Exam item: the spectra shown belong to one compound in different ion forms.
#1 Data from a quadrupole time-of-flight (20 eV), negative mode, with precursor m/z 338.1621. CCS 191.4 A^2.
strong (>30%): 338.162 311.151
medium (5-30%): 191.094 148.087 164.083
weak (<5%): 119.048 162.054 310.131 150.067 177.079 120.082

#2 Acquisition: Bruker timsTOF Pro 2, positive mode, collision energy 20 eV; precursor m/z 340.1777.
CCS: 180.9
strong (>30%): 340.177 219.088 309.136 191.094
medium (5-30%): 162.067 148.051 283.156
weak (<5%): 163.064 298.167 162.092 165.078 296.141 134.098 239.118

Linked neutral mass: 339.1694 from 338.1621 as [M-H]-; 339.1704 from 340.1777 as [M+H]+
- Elemental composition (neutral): C18H21N5O2
- Product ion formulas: from the [M+H]+ precursor, 309.136 C17H17N4O2+; 219.088 C10H11N4O2+; 191.094 C9H11N4O+; 162.067 C8H8N3O+; 148.051 C7H6N3O+
- What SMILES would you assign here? CCN(CC(=O)Nc1c(C)cccc1C)c1ncnc2onc(C)c12
